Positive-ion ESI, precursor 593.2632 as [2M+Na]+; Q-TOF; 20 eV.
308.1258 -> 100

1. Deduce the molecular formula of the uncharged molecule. C17H19NO3
